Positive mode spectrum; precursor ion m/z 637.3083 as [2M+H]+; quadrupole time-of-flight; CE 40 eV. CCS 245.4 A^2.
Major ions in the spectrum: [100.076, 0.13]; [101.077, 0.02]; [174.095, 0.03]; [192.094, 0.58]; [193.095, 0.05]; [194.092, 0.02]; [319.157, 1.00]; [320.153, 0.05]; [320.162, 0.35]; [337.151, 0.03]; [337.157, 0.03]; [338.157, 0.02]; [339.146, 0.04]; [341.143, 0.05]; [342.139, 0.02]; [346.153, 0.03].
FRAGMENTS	319.157 C16H20FN4O2+, 192.094 C10H11FN3+, 100.076 C5H10NO+
FORMULA	C16H19FN4O2
RDBE	9
SMILES	COC1CNC(C(=O)Nc2cnn(-c3ccccc3F)c2C)C1
NAME	(2R,4R)-N-[1-(2-fluorophenyl)-5-methyl-1H-pyrazol-4-yl]-4-methoxypyrrolidine-2-carboxamide
